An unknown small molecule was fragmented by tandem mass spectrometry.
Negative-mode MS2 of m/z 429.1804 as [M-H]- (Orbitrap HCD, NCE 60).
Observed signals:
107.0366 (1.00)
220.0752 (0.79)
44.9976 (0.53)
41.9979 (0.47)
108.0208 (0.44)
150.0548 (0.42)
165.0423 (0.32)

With [M-H]- as the ion type, we get M = 429.1804 + 1.0073 = 430.1877.
Neutral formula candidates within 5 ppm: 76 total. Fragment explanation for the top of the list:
C19H23FN8O3 -0.1 ppm, 100%
C20H27N6O3P -1.3 ppm, 100%
C21H27ClN6O2 -1.7 ppm, 100%
C26H26N2O4 -3.7 ppm, 100%
Tied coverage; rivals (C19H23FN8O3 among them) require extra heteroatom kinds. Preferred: C26H26N2O4, -3.7 ppm, RDBE 15.
Product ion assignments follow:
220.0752 C15H10NO-, loss of C11H15NO3
165.0423 C8H7NO3-, loss of C18H18NO
150.0548 C8H8NO2-, loss of C18H17NO2
108.0208 C6H4O2-, loss of C20H21N2O2
41.9979 CNO-, loss of C25H25NO3; cyanate
Substructure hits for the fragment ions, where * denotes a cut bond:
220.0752 *Oc1ccc(C(*)c2c[nH]c3ccccc23)cc1
165.0423 *NC(=O)COc1ccc(O*)cc1
150.0548 *NC(=O)COc1ccc(*)cc1
108.0208 *Oc1ccc(O*)cc1
In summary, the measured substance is COc1ccc(OCC(=O)NCC(c2ccc(OC)cc2)c2c[nH]c3ccccc23)cc1, of composition C26H26N2O4.
